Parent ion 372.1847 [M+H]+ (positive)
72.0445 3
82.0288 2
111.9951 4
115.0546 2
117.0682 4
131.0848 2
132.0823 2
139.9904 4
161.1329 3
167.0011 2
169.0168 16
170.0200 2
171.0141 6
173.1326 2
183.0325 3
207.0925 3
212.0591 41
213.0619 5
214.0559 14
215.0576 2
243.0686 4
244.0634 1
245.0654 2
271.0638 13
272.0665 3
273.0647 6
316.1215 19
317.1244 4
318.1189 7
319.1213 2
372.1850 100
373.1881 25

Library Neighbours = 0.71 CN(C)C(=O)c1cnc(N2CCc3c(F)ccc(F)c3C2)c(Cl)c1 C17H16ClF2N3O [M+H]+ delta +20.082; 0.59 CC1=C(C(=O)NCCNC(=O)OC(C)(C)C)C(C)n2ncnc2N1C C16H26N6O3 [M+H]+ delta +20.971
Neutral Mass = 371.1764
Candidate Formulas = C21H26ClN3O (+2.6 ppm), C14H20F3N9 (-5.3 ppm), C19H30FNOS2 (+5.8 ppm), C14H31FN3O3PS (-9.0 ppm); 55 CHNOPSFCl formulas within 10 ppm
Formula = C21H26ClN3O
Fragments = 316.1215 C17H19ClN3O+; 271.0638 C15H12ClN2O+; 243.0686 C14H12ClN2+; 212.0591 C9H11ClN3O+; 169.0168 C7H6ClN2O+
Rdbe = 10
Smiles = CN(C)C(=O)c1cnc(N2CCc3ccc(C(C)(C)C)cc3C2)c(Cl)c1
Name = 6-(7-tert-butyl-1,2,3,4-tetrahydroisoquinolin-2-yl)-5-chloro-N,N-dimethylpyridine-3-carboxamide
Instrument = Bruker timsTOF Pro 2
Collision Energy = stepped 20/40/60 eV
Ccs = 198.4
